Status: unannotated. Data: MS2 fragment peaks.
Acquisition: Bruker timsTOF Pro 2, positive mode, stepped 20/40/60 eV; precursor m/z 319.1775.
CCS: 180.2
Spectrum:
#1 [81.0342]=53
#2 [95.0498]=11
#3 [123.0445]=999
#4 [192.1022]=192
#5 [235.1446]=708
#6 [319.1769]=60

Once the [M+H]+ adduct is accounted for, M = 319.1775 - 1.0073 = 318.1702 Da.
Note: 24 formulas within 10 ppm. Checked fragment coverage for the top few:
C9H22N10OS +1.1 ppm, 100%
C16H22N4O3 +3.2 ppm, 100%
C11H23ClN8O +5.9 ppm, 100%
C10H23N8O2P +6.5 ppm, 100%
Rather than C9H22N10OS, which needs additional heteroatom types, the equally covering C16H22N4O3 is selected (+3.2 ppm, RDBE 8).
What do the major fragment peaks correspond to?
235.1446 C13H19N2O2+, loss of C3H4N2O
192.1022 C11H14NO2+, loss of C5H9N3O
123.0445 C7H7O2+, loss of C9H16N4O
81.0342 C5H5O+, loss of C11H18N4O2
Q: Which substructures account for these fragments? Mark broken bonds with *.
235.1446 *CN1CCC(NC(=O)c2cc(C)oc2C)CC1
123.0445 *C(=O)c1cc(C)oc1C
On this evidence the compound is 2,5-dimethyl-N-{1-[(5-methyl-1,3,4-oxadiazol-2-yl)methyl]piperidin-4-yl}furan-3-carboxamide (C16H22N4O3), SMILES Cc1cc(C(=O)NC2CCN(Cc3nnc(C)o3)CC2)c(C)o1.
